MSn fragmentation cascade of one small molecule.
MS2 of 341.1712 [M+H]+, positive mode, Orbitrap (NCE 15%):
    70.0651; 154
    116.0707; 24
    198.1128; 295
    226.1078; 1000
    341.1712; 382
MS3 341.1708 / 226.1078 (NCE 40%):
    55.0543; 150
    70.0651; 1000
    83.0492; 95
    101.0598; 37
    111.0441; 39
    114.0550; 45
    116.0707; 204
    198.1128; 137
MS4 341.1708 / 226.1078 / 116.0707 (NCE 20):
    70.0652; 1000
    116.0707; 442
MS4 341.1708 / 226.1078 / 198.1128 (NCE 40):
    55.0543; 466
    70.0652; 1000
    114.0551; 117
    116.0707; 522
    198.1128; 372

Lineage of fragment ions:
C16H25N2O6+, minus C5H9NO2 gives C11H16NO4+, minus C6H6O2 gives C5H10NO2+
C16H25N2O6+, minus C5H9NO2 gives C11H16NO4+, minus CO gives C10H16NO3+
1. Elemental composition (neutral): C16H24N2O6
2. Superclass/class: Carboxylic acids and derivatives / Amino acids, peptides, and analogues
3. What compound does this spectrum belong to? Miridesap
4. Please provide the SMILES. O=C(O)C1CCCN1C(=O)CCCCC(=O)N1CCCC1C(=O)O
